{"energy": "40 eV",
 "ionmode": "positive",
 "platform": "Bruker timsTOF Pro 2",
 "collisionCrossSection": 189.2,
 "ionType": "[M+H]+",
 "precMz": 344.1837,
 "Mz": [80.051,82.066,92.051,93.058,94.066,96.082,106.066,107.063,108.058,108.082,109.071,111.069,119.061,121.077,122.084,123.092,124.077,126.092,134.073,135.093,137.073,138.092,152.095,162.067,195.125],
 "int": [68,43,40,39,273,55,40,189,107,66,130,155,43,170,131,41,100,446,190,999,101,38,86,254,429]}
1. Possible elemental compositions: C11H24F3N7S (-0.5 ppm), C16H21N7O2 (+2.2 ppm), C16H23F6N (+8.6 ppm); 41 CHNOPSFCl formulas within 10 ppm
2. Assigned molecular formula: C16H21N7O2
3. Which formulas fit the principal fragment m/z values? 195.125 C9H15N4O+; 162.067 C8H8N3O+; 135.093 C8H11N2+; 134.073 C7H8N3+; 122.084 C7H10N2+; 121.077 C7H9N2+; 108.058 C5H6N3+; 94.066 C6H8N+
4. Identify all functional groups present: methoxy, tertiary amine, pyrrolidine, pyrazole
5. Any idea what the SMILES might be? COC1CN(Cc2cc(-c3cnn(C)c3)no2)CC1c1cn(C)nn1
